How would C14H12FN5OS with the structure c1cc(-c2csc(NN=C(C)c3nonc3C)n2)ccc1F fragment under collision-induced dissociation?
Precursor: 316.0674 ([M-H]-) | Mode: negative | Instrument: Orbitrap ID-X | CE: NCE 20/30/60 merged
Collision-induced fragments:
#mz	INTENSITY
275.0389	1000
192.0148	868
41.9979	428
316.0651	330
259.0441	274
70.9828	264
191.0069	178
151.0011	129
245.0410	40
232.0334	39
178.0118	29
57.9750	28
